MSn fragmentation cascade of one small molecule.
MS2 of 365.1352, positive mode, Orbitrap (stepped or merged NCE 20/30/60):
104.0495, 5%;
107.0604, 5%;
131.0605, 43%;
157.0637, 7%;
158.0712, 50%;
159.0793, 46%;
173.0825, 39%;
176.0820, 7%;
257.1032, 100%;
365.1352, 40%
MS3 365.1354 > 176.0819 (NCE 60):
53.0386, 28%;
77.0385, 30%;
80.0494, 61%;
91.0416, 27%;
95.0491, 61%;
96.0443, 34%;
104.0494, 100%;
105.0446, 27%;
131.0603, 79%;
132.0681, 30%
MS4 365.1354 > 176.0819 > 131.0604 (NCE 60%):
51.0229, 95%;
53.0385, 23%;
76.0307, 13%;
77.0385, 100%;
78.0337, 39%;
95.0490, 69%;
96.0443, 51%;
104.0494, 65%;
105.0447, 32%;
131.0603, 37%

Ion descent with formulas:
C18H17N6O3+ -(C9H7N3O2)-> C9H10N3O+ -(CH3NO)-> C8H7N2+
Adduct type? [M+H]+. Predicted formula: C18H16N6O3. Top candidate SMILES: O=C(CCc1nc(-c2ccco2)no1)NCc1ccnc(-n2ccnc2)c1.
